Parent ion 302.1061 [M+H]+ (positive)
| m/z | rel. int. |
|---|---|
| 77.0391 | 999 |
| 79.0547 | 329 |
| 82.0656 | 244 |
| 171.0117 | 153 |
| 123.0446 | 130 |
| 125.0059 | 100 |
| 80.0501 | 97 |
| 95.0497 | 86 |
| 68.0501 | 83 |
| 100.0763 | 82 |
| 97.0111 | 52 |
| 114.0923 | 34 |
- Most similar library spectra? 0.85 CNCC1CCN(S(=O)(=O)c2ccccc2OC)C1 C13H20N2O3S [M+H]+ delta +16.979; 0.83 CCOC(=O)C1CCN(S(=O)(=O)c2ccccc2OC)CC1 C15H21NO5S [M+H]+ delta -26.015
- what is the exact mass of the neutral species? 301.0984
- Neutral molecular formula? C13H19NO5S
- Key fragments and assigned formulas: 82.0656 C5H8N+, 79.0547 C6H7+, 77.0391 C6H5+
- what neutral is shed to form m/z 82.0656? C8H12O5S
- What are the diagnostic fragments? 77.0391 = phenyl
- Report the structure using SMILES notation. COc1ccccc1S(=O)(=O)N1CC(OC)CC1CO
- Instrument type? Bruker timsTOF Pro 2
- CE: 40 eV
- CCS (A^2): 159.1
